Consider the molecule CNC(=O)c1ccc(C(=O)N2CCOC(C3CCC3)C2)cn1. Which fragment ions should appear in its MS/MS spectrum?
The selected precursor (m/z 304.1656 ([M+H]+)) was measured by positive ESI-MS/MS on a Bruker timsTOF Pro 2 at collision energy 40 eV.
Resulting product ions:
70.0292	26	C3H4NO+
72.0447	5	C3H6NO+
78.0342	5	C5H4N+
79.0546	8	C6H7+
81.0699	55	C6H9+
88.0394	10	C3H6NO2+
99.0808	4	C6H11O+
100.0397	11	C4H6NO2+
106.0289	5	C6H4NO+
119.0605	5	C7H7N2+
147.0554	8	C8H7N2O+
161.0713	4	C9H9N2O+
168.1024	100	C9H14NO2+
245.1294	12	C14H17N2O2+
258.1244	37	C14H16N3O2+
286.1553	59	C16H20N3O2+
